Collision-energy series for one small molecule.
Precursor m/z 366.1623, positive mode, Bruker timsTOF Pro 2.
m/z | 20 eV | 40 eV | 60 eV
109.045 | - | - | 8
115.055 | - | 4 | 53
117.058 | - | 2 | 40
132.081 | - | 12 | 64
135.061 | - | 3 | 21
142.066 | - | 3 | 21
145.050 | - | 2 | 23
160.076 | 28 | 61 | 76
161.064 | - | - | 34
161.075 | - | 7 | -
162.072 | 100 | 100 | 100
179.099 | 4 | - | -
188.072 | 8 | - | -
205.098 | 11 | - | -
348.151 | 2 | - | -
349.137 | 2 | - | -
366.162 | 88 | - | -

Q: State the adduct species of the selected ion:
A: [M+H]+
Q: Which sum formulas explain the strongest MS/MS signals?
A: 205.098 C11H13N2O2+; 162.072 C10H9FN+; 161.064 C10H8FN+; 160.076 C10H10NO+; 115.055 C9H7+
Q: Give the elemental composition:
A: C21H20FN3O2
Q: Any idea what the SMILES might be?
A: C1(=O)CC(C(=O)NCCc2c[nH]c3ccc(F)cc23)c2ccccc2N1C
